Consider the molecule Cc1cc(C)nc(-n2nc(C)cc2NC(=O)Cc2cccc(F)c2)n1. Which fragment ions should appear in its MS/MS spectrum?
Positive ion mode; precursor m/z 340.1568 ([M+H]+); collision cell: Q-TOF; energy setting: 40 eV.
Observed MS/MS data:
109.0456 / 287 <C7H6F+>, 123.0799 / 115, 136.0882 / 33, 163.0997 / 28, 187.0984 / 39, 204.1250 / 999, 216.0941 / 64 <C12H11FN3+>
